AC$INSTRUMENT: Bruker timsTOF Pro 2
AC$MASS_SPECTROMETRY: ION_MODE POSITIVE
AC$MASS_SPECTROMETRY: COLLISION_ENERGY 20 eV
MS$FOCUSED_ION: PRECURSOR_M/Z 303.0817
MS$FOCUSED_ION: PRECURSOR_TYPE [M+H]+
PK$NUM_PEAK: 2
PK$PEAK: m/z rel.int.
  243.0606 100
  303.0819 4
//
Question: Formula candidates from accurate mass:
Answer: C12H15FN2O4S (+2.5 ppm), C10H17F2O6P (+4.4 ppm), C11H18Cl2F2N2O (-6.6 ppm), C9H19FN2O4S2 (-8.6 ppm); 59 CHNOPSFCl formulas within 10 ppm
Question: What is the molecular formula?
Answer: C12H15FN2O4S
Question: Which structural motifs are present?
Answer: ester; methoxy; aniline nitrogen; sulfonamide; benzene ring; aryl fluoride
Question: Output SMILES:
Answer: COC(=O)CNc1cc(N2CCCS2(=O)=O)ccc1F
